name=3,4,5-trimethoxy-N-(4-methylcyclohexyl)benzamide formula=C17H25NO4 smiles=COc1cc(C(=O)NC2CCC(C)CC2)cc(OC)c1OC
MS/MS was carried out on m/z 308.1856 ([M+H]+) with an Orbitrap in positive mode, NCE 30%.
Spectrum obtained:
Mass|intensity|annotation
169.086|100|C9H13O3+
154.062|74|C8H10O3+
308.186|38|C17H26NO4+
212.092|32|C10H14NO4+
97.101|16|C7H13+
195.065|16|C10H11O4+
55.054|9|C4H7+
